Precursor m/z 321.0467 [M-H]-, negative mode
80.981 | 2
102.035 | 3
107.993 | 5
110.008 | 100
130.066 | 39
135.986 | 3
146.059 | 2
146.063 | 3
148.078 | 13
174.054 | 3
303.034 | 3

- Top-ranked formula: C15H15ClN2O2S
- Parent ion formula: C15H14ClN2O2S-
- Lost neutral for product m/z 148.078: C6H4ClNOS
- Structure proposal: O=C(NCc1ccc(Cl)s1)NC1c2ccccc2CC1O
- Which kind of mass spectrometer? Bruker timsTOF Pro 2
- Energy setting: 40 eV
- CCS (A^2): 175.1
